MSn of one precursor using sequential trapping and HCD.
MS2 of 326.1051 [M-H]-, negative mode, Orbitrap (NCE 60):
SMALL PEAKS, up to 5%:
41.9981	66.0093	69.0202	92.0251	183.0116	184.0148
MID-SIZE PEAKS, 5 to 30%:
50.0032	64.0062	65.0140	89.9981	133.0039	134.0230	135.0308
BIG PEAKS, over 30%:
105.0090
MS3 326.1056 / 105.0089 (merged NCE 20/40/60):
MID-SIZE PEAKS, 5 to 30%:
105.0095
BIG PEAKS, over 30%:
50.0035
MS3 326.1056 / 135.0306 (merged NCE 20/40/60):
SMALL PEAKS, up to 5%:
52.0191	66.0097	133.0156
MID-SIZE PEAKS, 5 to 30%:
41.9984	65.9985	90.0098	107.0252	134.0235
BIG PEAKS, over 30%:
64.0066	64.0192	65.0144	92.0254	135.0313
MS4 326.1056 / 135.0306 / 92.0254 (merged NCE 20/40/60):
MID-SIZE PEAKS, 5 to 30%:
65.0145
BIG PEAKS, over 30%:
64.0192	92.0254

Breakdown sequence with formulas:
C16H13FN5O2-, minus C11H10FNO gives C5H3N4O-, minus CHNO gives C4H2N3-
Determine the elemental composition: C16H14FN5O2
Structure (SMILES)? O=C(c1[nH]nc2nc[nH]c(=O)c12)N(Cc1ccccc1F)C1CC1
